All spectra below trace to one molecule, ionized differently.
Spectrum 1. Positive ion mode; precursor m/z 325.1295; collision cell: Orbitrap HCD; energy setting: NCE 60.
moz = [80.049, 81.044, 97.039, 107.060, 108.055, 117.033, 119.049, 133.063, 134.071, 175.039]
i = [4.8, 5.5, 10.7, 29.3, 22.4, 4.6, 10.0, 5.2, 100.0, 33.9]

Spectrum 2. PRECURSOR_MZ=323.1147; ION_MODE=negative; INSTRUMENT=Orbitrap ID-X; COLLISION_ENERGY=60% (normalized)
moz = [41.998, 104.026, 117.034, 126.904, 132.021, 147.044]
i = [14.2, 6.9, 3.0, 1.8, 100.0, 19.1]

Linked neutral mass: 324.1222 from 325.1295 as [M+H]+, 324.1220 from 323.1147 as [M-H]-
MolecularFormula: C17H16N4O3. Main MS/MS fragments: from the [M-H]- precursor, 104.026 C5H2N3-; 41.998 CNO-. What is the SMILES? COc1cccc2cc(C(=O)NC3CN(c4cnccn4)C3)oc12.
